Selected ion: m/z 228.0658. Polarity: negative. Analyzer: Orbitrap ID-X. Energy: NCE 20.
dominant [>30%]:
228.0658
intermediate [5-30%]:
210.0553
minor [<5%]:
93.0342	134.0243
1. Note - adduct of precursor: [M-H]-
2. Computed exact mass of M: 229.0739
3. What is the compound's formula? C13H11NO3
4. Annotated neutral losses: H2O (water) to 210.0553
5. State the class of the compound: Benzene and substituted derivatives / Anilides
6. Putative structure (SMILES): O=C(Nc1ccc(O)cc1)c1ccccc1O
7. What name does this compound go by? osalmid
